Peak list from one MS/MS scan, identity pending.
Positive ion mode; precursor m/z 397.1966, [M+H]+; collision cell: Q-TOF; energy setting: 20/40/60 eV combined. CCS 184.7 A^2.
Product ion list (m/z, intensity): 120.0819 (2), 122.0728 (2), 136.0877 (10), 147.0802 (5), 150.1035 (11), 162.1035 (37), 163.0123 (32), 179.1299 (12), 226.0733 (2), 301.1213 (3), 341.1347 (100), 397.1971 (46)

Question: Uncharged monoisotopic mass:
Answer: 396.1885
Question: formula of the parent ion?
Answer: C18H24F3N6O+
Question: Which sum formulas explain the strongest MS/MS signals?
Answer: 341.1347 C14H16F3N6O+, 163.0123 C5H2F3N2O+
Question: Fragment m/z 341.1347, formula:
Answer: C14H16F3N6O+
Question: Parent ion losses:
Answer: C4H8 (butene) to 341.1347
Question: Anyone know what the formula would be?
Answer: C18H23F3N6O
Question: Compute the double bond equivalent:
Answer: 9
Question: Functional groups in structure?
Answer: amide, aniline nitrogen, piperidine, pyrazole, pyrimidine, trifluoromethyl
Question: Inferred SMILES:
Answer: CC(C)(C)n1ncc(C(=O)N2CCCC(c3ccnc(N)n3)C2)c1C(F)(F)F
Question: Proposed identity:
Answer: 4-{1-[1-tert-butyl-5-(trifluoromethyl)-1H-pyrazole-4-carbonyl]piperidin-3-yl}pyrimidin-2-amine
